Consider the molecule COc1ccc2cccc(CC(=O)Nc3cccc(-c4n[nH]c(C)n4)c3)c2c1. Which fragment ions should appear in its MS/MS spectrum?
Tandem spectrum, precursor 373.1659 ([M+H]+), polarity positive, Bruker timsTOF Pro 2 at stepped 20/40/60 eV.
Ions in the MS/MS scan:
# HIGH
171.0808 [C12H11O+] / 175.0982 [C9H11N4+] / 373.1661 [C22H21N4O2+]
# MID
128.0624 [C10H8+] / 156.0574 [C9H6N3+]
# LOW
119.0607 / 134.0716 / 141.0705 [C11H9+] / 158.0719 [C9H8N3+]
CCS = 189.4
